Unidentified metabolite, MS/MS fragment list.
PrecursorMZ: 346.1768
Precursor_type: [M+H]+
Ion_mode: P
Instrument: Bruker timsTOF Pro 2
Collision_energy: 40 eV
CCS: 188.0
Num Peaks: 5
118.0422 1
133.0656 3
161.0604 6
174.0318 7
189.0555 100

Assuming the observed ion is [M+H]+, M is 346.1768 - 1.0073 = 345.1695 Da.
Mass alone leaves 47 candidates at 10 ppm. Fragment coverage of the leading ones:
C11H23N9O2S -0.1 ppm, 100%
C15H24FN3O5 -1.4 ppm, 100%
C18H23N3O4 +1.9 ppm, 100%
C9H22F3N9S +7.0 ppm, 100%
Parsimony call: C18H23N3O4 (+1.9 ppm, RDBE 9) beats C11H23N9O2S, which covers the fragments equally but needs more heteroatom kinds.
Key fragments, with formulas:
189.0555 C11H9O3+, loss of C7H15N3O
161.0604 C10H9O2+, loss of C8H15N3O2
Bond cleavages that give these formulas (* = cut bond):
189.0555 *C(=O)c1c(C)oc2ccc(OC)cc12
161.0604 *c1c(C)oc2ccc(OC)cc12
We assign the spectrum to 2-[4-(5-methoxy-2-methyl-1-benzofuran-3-carbonyl)piperazin-1-yl]propanamide, formula C18H23N3O4, SMILES COc1ccc2oc(C)c(C(=O)N3CCN(C(C)C(N)=O)CC3)c2c1.
